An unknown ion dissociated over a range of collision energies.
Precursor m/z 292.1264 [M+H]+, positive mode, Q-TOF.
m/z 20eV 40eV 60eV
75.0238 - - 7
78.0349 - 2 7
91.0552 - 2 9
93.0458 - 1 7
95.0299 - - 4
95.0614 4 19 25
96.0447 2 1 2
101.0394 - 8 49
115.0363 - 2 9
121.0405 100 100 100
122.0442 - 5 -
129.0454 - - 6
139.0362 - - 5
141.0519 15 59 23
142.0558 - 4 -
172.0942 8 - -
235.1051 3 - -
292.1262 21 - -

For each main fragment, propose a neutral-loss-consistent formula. 141.0519 C8H7F2+; 121.0405 C6H5N2O+. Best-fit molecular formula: C15H15F2N3O. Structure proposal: CC(c1ccc(F)c(F)c1)N(C)C(=O)Nc1ccncc1.
